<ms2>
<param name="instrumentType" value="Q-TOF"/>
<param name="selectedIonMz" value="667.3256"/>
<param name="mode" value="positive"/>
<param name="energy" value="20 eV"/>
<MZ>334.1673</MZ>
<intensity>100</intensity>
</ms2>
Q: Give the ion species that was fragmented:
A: [2M+H]+
Q: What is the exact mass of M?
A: 333.1590
Q: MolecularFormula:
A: C19H19N5O
Q: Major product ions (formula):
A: 334.1673 C19H20N5O+
